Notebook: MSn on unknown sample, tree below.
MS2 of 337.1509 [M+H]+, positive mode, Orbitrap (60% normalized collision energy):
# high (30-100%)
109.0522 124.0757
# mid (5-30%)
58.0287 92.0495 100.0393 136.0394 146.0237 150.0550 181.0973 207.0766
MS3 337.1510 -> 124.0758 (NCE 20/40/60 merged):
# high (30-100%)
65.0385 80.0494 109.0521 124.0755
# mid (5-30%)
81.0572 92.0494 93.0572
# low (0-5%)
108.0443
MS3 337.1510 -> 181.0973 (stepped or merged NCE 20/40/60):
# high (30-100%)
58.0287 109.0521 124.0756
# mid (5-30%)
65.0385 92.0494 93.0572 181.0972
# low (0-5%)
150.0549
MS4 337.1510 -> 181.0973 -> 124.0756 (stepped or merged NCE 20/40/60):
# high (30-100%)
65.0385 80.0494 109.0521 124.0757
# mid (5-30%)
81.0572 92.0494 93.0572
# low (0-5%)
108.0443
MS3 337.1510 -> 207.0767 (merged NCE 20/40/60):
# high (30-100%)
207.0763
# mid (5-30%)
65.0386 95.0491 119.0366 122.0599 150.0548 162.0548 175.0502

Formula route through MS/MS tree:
C15H21N4O5+ -(C8H11N3O4)-> C7H10NO+
C15H21N4O5+ -(C6H8N2O3)-> C9H13N2O2+ -(C2H3NO)-> C7H10NO+
C15H21N4O5+ -(C5H10N2O2)-> C10H11N2O3+
Formula	C15H20N4O5
Smiles	N(C(=O)CNC(=O)CNC(C)=O)c1cc(C(=O)NC)ccc1OC
